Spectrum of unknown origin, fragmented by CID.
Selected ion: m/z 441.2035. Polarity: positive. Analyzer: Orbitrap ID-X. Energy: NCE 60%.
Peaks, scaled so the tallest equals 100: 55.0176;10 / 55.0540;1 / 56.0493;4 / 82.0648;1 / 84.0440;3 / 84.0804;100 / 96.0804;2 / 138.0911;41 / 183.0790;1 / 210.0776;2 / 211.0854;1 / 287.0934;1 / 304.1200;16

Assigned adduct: [M+H]+. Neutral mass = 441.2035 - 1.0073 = 440.1962 Da.
Entry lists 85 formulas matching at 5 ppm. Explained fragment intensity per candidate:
C16H26FN10O2P +0.1 ppm, 100%
C25H24N6O2 +0.3 ppm, 100%
C18H29F4N4O2P -0.5 ppm, 100%
C22H25FN6O3 -2.3 ppm, 100%
Tied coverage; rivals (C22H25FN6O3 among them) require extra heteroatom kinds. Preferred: C25H24N6O2, +0.3 ppm, RDBE 17.
Breaking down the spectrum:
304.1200 C17H14N5O+, loss of C8H11NO
138.0911 C8H12NO+, loss of C17H13N5O
84.0804 C5H10N+, loss of C20H15N5O2; tetrahydropyridinium (piperidine type)
56.0493 C3H6N+, loss of C22H19N5O2
55.0176 C3H3O+, loss of C22H22N6O
Fragmentation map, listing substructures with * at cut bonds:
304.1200 *n1nc(-c2ccc(Oc3ccccc3)cc2)c2c(N)ncnc21
138.0911 *C1CCCN(C(=O)C=C)C1
84.0804 *C1CCCN(*)C1
55.0176 *C(=O)C=C
Identified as Ibrutinib (C25H24N6O2); SMILES: C=CC(=O)N1CCCC(n2nc(-c3ccc(Oc4ccccc4)cc3)c3c(N)ncnc32)C1
Positional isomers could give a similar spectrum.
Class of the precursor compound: Diphenylethers
